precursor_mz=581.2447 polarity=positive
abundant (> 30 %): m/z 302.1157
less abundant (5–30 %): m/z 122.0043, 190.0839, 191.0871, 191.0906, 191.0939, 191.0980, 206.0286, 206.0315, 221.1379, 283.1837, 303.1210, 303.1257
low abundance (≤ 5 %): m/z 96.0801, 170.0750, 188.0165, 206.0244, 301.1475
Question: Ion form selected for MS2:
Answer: [2M+Na]+
Question: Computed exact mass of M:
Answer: 279.1271
Question: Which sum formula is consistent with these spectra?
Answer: C15H18FNO3
Question: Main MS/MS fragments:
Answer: 302.1157 C15H18FNNaO3+, 191.0871 C12H12FO+, 190.0839 C9H13NNaO2+, 96.0801 C6H10N+
Question: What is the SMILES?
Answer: O=C1C(Oc2ccc(F)cc2)CCN1C1CCOCC1
Question: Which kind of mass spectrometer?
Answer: Bruker timsTOF Pro 2
Question: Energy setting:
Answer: 60 eV
Question: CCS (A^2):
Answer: 236.8
